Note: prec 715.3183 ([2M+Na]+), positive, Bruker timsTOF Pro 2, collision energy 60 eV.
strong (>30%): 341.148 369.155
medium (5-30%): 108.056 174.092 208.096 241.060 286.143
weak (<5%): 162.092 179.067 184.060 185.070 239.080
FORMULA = C17H22N4O4
GROUPS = amide; methoxy; benzene ring
SMILES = COc1cccc(-n2cc(NC(=O)C(C)OCC3CCCO3)nn2)c1
